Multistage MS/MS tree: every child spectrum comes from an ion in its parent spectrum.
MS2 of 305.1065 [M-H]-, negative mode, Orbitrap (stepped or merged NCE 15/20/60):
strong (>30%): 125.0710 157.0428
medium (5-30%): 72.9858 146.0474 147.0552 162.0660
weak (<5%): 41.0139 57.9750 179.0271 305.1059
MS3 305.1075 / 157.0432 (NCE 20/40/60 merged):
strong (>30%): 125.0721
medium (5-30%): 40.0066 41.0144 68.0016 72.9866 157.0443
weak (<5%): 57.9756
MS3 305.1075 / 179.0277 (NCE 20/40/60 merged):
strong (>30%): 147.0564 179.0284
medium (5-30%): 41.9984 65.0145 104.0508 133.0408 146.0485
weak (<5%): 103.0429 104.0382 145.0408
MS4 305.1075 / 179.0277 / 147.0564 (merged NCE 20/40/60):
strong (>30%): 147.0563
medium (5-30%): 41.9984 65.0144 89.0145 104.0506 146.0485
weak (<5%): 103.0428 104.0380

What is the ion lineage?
C14H17N4O2S-, minus C8H8N2O gives C6H9N2OS-
C14H17N4O2S-, minus C6H10N2O gives C8H7N2OS-, minus S gives C8H7N2O-
Question: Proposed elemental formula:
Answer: C14H18N4O2S
Question: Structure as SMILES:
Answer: C(C)(C)CC(=O)NC(=S)Nn1c(C)cc(C)c(C#N)c1=O
